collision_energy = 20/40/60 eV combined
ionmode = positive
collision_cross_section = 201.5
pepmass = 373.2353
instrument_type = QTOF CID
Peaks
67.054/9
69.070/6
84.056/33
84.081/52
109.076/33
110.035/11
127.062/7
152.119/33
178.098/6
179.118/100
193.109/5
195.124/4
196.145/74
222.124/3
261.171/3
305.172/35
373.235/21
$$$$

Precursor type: [M+H]+. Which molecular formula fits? C19H28N6O2. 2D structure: CC(C)c1nc(C2(NC(=O)Nc3cnn(C(C)C4CC4)c3)CCCC2)no1.
